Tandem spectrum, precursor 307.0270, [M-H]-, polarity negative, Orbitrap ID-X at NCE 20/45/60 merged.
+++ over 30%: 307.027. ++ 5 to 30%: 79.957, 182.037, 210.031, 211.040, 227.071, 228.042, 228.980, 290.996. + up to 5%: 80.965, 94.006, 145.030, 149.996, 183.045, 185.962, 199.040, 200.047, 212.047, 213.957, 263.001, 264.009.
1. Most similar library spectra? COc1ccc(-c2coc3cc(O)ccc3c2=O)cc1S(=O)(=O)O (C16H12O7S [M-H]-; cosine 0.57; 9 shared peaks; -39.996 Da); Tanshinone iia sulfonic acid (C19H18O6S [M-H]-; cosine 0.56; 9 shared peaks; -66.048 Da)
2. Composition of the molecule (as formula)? C14H12O6S
3. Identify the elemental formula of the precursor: C14H11O6S-
4. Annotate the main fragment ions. 290.996 C13H7O6S-; 228.980 C8H5O6S-; 227.071 C14H11O3-; 211.040 C13H7O3-; 210.031 C13H6O3-; 182.037 C12H6O2-; 80.965 HO3S-; 79.957 O3S-
5. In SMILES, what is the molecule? COc1cc(O)c(C(=O)c2ccccc2)cc1S(=O)(=O)O
6. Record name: Sulisobenzone
